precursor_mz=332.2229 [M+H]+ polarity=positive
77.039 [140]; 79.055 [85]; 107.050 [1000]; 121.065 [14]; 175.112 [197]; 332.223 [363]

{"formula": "C20H29NO3", "diagnostic_ions": "77.039 = phenyl", "groups": "tertiary amine, benzene ring, morpholine", "smiles": "C1CCC(Oc2ccccc2CN2CCOC3(CCOCC3)C2)C1", "instrument": "Bruker timsTOF Pro 2", "collision_energy": "stepped 20/40/60 eV", "ccs": "178.6"}
